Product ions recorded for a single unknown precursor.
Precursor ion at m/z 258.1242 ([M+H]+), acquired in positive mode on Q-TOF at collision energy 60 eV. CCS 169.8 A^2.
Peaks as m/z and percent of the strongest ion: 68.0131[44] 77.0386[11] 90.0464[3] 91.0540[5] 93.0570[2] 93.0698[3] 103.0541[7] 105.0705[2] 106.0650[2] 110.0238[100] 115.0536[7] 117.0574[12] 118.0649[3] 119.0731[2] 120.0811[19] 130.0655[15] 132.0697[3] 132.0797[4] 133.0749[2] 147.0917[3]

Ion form [M+H]+; neutral M computed as 258.1242 - 1.0073 = 257.1169.
Note: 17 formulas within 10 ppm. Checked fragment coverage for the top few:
C14H15N3O2 +1.9 ppm, 99%
C11H16FN3O3 -2.5 ppm, 91%
C12H20NO3P -4.5 ppm, 89%
C13H20ClNO2 -5.2 ppm, 79%
C9H16ClN7 +5.3 ppm, 74%
Fragment-based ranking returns C14H15N3O2; error = +1.9 ppm, RDBE = 9.
My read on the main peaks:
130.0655 C9H8N+, loss of C5H8N2O2
120.0811 C8H10N+, loss of C6H6N2O2
117.0574 C8H7N+, loss of C6H9N2O2
110.0238 C5H4NO2+, loss of C9H12N2
103.0541 C8H7+, loss of C6H9N3O2
77.0386 C6H5+, loss of C8H11N3O2; phenyl
68.0131 C3H2NO+, loss of C11H14N2O
Annotated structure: 5-methyl-N-(1,2,3,4-tetrahydroisoquinolin-7-yl)-1,3-oxazole-4-carboxamide (C14H15N3O2), Cc1ocnc1C(=O)Nc1ccc2c(c1)CNCC2
